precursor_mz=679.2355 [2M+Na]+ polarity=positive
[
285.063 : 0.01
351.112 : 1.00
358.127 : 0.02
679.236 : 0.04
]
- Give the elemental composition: C18H17FN2O3
- Instrument: Bruker timsTOF Pro 2
- Collision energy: 20 eV
- CCS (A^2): 247.9
